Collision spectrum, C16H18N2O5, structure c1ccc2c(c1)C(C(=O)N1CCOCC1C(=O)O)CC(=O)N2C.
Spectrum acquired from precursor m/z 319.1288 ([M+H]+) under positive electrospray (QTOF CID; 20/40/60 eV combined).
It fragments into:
INTENSE [> 30 %]: 132.0777 / 160.0763 [C10H10NO+]
MODERATE [5–30 %]: 86.0604 [C4H8NO+] / 117.0579 [C8H7N+] / 273.1244 [C15H17N2O3+] / 301.1187 [C16H17N2O4+] / 319.1294 [C16H19N2O5+]
FAINT [≤ 5 %]: 91.0549 [C7H7+] / 115.0544 [C9H7+] / 130.0655 [C9H8N+] / 145.0526 [C9H7NO+] / 188.0716 [C11H10NO2+]
